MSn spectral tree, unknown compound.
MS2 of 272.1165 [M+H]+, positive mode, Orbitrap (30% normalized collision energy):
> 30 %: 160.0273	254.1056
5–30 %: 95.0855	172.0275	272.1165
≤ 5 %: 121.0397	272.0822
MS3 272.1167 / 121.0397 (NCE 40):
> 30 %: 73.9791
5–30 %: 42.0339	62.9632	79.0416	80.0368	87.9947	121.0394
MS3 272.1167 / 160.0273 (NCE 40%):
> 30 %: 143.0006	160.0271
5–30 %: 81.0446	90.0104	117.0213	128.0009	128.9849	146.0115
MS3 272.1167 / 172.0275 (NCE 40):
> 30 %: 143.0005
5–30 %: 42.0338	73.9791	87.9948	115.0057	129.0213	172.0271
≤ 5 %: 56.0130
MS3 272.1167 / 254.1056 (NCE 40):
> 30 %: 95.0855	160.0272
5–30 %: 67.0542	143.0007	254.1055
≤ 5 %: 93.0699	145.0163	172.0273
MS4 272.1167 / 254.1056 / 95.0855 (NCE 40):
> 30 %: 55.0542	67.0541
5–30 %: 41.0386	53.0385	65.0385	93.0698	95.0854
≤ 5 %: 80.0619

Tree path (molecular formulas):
C12H19ClN3O2+, minus C6H14ClNO gives C6H5N2O+
C12H19ClN3O2+, minus C7H12O gives C5H7ClN3O+
C12H19ClN3O2+, minus C6H12O gives C6H7ClN3O+
C12H19ClN3O2+, minus H2O gives C12H17ClN3O+, minus C5H6ClN3O gives C7H11+
Give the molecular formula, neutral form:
C12H18ClN3O2
Enter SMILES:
COc1ncc(Cl)c(NCC2(O)CCCCC2)n1
